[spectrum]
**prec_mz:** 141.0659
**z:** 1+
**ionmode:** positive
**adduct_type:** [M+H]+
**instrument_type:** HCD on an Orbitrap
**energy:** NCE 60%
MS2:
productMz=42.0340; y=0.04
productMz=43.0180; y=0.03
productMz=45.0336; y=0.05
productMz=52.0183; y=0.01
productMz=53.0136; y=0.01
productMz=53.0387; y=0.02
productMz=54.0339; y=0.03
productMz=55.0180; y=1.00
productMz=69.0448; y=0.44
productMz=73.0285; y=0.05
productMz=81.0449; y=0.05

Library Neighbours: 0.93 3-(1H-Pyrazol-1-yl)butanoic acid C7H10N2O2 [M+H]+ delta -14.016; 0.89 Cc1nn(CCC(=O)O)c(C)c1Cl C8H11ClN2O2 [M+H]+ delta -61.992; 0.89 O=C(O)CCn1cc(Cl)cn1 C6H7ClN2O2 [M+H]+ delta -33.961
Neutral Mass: 140.0586
Candidate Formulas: C6H8N2O2 (+0.3 ppm)
Formula: C6H8N2O2
Rdbe: 4
Name: 3-(1H-pyrazol-1-yl)propanoic acid
Smiles: O=C(O)CCn1cccn1
